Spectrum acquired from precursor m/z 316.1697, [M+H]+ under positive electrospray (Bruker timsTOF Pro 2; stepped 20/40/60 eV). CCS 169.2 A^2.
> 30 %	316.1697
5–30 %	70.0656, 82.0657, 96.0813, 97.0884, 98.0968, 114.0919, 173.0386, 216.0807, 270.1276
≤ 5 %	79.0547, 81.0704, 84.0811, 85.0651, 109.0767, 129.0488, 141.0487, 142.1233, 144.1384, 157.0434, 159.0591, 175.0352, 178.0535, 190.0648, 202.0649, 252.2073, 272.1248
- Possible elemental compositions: C14H25N3O3S (+2.4 ppm), C15H18FN7 (+5.2 ppm), C10H25N3O8 (-5.5 ppm); 29 CHNOPSFCl formulas within 10 ppm
- MolecularFormula: C14H25N3O3S
- Neutral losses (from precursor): C2H6O (ethanol) to 270.1276
- Which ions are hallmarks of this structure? 84.0811 = tetrahydropyridinium (piperidine type)
- Substructures: sulfonamide; piperidine; imidazole
- Canonical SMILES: O(CC)CC1CCCN(S(=O)(=O)c2c[nH]c(C(C)C)n2)C1
